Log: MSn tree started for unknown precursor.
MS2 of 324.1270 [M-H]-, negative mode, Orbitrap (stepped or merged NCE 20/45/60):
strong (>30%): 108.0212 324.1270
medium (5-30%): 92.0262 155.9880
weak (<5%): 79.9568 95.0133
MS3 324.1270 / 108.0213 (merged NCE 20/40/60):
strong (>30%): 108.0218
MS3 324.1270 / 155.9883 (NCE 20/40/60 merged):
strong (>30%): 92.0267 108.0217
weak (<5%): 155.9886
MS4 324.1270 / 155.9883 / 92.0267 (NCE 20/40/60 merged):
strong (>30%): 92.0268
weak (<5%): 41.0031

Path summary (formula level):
C16H22NO4S-, minus C10H18NO gives C6H4O3S-, minus O2S gives C6H4O-
Candidate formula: C16H23NO4S
Can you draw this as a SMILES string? CC1CCC(N(C)C(=O)CS(=O)(=O)c2ccc(O)cc2)CC1
